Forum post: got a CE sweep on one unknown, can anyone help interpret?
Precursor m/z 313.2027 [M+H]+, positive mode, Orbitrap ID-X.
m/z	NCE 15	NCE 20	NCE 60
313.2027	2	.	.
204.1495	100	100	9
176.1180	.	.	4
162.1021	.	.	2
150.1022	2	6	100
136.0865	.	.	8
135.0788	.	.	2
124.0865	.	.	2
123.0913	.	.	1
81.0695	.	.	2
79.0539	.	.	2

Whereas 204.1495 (C12H18N3+) is the most intense fragment under gentle conditions, 150.1022 (C8H12N3+) prevails under harsh ones.
{"fragments": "204.1495 C12H18N3+; 150.1022 C8H12N3+", "formula": "C18H24N4O", "smiles": "CCc1cnc(N2CCCC(COc3ccnc(C)c3)C2)nc1"}
